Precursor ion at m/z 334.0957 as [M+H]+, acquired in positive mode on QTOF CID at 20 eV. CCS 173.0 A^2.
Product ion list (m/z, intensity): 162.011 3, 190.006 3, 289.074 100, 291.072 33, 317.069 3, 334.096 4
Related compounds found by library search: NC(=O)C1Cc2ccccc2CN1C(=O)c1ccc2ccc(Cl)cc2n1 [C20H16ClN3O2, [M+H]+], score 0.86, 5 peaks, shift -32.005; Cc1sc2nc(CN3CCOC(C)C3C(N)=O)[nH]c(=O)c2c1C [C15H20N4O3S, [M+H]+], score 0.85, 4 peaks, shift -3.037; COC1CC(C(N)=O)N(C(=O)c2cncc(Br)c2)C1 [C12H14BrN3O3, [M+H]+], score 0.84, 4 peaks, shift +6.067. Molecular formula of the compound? C16H16ClN3O3. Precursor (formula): C16H17ClN3O3+. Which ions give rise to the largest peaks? 289.074 C15H14ClN2O2+; 190.006 C10H5ClNO+. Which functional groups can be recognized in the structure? amide; methoxy; benzene ring; pyridine; pyrrolidine; aryl chloride. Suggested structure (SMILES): COC1CC(C(N)=O)N(C(=O)c2ccc3ccc(Cl)cc3n2)C1. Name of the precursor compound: (2S,4S)-1-(7-chloroquinoline-2-carbonyl)-4-methoxypyrrolidine-2-carboxamide.
